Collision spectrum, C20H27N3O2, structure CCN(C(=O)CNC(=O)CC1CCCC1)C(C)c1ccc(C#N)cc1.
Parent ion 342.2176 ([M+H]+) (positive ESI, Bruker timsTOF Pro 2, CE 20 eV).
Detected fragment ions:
mass, height, ion
83.085, 2.2, C6H11+
103.087, 30.9, C4H11N2O+
111.081, 8.5, C7H11O+
130.065, 13.9, C9H8N+
137.060, 100.0, C8H9O2+
140.108, 12.4, C8H14NO+
168.103, 46.3, C9H14NO2+
175.123, 17.7, C11H15N2+
195.148, 3.2, C11H19N2O+
205.123, 6.6, 
213.161, 15.1, C11H21N2O2+
232.145, 5.3, C13H18N3O+
Ion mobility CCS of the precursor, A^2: 193.4
